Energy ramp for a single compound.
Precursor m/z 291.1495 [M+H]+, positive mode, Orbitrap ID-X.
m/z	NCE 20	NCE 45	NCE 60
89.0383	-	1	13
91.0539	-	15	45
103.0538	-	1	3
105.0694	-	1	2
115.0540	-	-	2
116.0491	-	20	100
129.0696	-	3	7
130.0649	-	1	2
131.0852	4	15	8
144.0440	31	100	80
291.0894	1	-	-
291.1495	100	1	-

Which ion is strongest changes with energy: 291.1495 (C19H19N2O+) at the low end, 116.0491 (C8H6N+) at the high end.
Fragments: 144.0440 C9H6NO+; 131.0852 C10H11+; 116.0491 C8H6N+; 91.0539 C7H7+; 89.0383 C7H5+
Formula: C19H18N2O
Smiles: Cc1c(C#N)cccc1C(=O)N1CCC(c2ccccc2)C1
